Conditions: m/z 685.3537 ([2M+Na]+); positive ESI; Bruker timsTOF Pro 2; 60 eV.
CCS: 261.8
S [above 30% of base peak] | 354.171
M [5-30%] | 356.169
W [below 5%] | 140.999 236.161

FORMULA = C16H29NO4S
SMILES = C(=O)(CCC1CCCCC1)N(CCOC)C1CCS(=O)(=O)C1
